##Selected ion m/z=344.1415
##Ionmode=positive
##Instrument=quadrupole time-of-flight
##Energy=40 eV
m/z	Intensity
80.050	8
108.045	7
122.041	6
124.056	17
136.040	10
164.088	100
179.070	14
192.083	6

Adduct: [M+H]+
Neutral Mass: 343.1332
Fragments: 192.083 C11H11FNO+, 164.088 C10H11FN+, 136.040 C7H6NO2+, 124.056 C7H7FN+, 122.041 C7H5FN+, 108.045 C6H6NO+, 80.050 C5H6N+
Formula: C18H18FN3O3
Rdbe: 11
Groups: amide, lactam, benzene ring, pyridine, aryl fluoride
Smiles: Cn1ccc(C(=O)NC2CCCN(c3ccccc3F)C2=O)cc1=O
Name: N-[1-(2-fluorophenyl)-2-oxopiperidin-3-yl]-1-methyl-2-oxo-1,2-dihydropyridine-4-carboxamide
